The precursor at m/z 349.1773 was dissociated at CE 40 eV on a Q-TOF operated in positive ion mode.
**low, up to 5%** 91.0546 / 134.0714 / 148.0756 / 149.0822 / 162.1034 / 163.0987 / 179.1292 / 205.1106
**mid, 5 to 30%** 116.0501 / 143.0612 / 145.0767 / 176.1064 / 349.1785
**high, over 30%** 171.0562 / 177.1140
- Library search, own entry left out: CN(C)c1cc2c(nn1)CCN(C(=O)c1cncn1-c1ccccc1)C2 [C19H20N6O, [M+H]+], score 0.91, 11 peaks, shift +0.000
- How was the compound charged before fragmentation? [M+H]+
- What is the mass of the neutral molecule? 348.1699
- What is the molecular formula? C19H20N6O
- Report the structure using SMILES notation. CCNc1cc2c(nn1)CCN(C(=O)c1cncn1-c1ccccc1)C2
